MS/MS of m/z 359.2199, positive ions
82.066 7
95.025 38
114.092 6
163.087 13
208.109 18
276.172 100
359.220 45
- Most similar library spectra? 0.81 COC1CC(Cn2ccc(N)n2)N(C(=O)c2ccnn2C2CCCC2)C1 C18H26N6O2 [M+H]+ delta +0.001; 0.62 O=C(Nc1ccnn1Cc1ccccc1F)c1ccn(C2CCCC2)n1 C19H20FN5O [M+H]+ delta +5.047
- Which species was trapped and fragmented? [M+H]+
- Neutral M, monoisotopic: 358.2117
- Molecular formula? C18H26N6O2
- In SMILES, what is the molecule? COC1CC(Cn2ccc(N)n2)N(C(=O)c2ccn(C3CCCC3)n2)C1
- Instrument: Bruker timsTOF Pro 2
- Energy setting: stepped 20/40/60 eV
- Collision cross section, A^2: 191.6
